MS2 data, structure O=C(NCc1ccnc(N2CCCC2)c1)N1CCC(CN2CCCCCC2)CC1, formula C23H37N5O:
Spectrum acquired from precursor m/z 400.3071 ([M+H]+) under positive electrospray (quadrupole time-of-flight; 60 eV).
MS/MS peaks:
{98.097, 14.1} C6H12N+,{112.113, 2.7} C7H14N+,{120.070, 2.3} C7H8N2+,{150.067, 3.0} C7H8N3O+,{162.067, 30.4} C8H8N3O+,{162.116, 4.0} C10H14N2+,{202.098, 22.7} C11H12N3O+,{204.114, 100.0} C11H14N3O+
